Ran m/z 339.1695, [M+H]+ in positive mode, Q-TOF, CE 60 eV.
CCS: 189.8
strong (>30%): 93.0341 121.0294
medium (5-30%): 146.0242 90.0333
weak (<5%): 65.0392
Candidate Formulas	C20H22N2O3 (-2.4 ppm), C19H27ClO3 (-7.8 ppm), C10H20F6N6 (-9.3 ppm); 45 CHNOPSFCl formulas within 10 ppm
Formula	C20H22N2O3
Precursor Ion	C20H23N2O3+
Fragments	146.0242 C8H4NO2+; 121.0294 C7H5O2+; 93.0341 C6H5O+; 90.0333 C6H4N+; 65.0392 C5H5+
Smiles	NC(=O)c1ccccc1NC(=O)c1cccc(OC2CCCCC2)c1
